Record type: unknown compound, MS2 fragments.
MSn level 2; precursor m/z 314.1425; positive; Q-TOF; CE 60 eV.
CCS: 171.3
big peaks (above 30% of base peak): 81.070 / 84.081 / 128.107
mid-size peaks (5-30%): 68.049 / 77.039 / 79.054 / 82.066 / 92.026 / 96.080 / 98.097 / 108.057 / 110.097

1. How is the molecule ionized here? [M+H]+
2. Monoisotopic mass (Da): 313.1348
3. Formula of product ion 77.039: C6H5+
4. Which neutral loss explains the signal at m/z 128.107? C8H10O3S
5. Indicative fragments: 84.081 = tetrahydropyridinium (piperidine type), 77.039 = phenyl
6. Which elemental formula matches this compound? C15H23NO4S
7. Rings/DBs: 5
8. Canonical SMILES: COc1cccc(S(=O)(=O)CCN2CCCCC2CO)c1
